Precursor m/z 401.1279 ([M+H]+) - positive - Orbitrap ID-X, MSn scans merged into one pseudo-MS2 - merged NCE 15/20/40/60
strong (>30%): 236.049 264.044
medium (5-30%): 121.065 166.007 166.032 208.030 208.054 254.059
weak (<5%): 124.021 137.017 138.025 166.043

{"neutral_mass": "400.1205", "precursor_ion": "C19H21N4O4S+", "fragments": "264.044 C11H10N3O3S+, 236.049 C10H10N3O2S+, 208.054 C9H10N3OS+, 208.030 C9H8N2O2S+, 121.065 C8H9O+", "formula": "C19H20N4O4S", "rdbe": "12", "smiles": "COc1cccc(CNC(=O)Cn2ncc3c(c2=O)N(C2CC2)C(=O)CS3)c1"}
